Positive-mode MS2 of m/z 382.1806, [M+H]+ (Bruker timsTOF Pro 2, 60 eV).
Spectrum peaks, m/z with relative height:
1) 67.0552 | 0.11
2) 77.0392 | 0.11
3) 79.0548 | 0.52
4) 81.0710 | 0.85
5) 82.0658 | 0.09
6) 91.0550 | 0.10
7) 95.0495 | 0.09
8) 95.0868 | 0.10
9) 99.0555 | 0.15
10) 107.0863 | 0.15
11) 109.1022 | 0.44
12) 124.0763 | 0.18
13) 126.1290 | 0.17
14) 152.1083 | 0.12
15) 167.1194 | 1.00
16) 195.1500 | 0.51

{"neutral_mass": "381.1722", "precursor_ion": "C18H28N3O4S+", "fragments": "195.1500 C11H19N2O+; 167.1194 C9H15N2O+; 109.1022 C8H13+; 81.0710 C6H9+; 79.0548 C6H7+", "diagnostic_ions": "77.0392 = phenyl", "formula": "C18H27N3O4S", "rdbe": "7", "groups": "aniline nitrogen, sulfonamide, urea, benzene ring, piperidine", "smiles": "N(c1ccc(OCCNC(=O)N2CCC3(CCC3)CC2)cc1)S(C)(=O)=O", "name": "N-[2-(4-methanesulfonamidophenoxy)ethyl]-7-azaspiro[3.5]nonane-7-carboxamide"}
